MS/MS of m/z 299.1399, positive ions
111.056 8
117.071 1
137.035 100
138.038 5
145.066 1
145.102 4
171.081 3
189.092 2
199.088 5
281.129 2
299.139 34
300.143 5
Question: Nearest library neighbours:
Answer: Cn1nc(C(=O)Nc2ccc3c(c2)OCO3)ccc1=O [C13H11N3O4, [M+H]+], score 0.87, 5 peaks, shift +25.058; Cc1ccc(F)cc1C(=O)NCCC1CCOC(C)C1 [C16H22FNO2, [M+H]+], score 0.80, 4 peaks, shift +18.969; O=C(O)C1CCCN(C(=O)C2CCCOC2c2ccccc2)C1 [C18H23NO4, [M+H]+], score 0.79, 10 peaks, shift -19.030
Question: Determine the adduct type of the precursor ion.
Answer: [M+H]+
Question: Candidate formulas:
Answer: C15H23O4P (-2.6 ppm), C17H18N2O3 (+3.0 ppm), C11H20F2N2O5 (-4.7 ppm); 32 CHNOPSFCl formulas within 10 ppm
Question: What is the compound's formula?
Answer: C17H18N2O3
Question: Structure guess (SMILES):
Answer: O=C(Nc1ncccc1O)C1CCCOC1c1ccccc1
Question: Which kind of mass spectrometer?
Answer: Bruker timsTOF Pro 2
Question: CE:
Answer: 20 eV
Question: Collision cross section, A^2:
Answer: 166.1
